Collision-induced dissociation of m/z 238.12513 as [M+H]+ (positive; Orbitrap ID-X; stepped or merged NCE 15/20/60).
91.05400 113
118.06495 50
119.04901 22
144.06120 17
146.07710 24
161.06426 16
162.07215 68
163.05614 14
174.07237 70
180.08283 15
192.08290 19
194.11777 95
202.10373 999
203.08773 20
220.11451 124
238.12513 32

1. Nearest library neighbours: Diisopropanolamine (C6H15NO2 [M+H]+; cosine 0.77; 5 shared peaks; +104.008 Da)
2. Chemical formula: C11H16BNO4
3. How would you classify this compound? Benzenoids > Phenol ethers
4. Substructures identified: alcohol, primary amine, benzene ring
5. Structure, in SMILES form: NCC1OB(O)c2c(OCCCO)cccc21
6. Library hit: Epetraborole
